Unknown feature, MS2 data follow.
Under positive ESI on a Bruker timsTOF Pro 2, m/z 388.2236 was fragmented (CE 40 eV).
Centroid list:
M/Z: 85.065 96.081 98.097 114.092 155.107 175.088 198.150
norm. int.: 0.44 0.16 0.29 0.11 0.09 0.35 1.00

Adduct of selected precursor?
[M+H]+
What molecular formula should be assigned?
C21H29N3O4
Structural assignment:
COc1cc(-c2noc(CN3CCC(OCC4CCCO4)CC3)n2)ccc1C
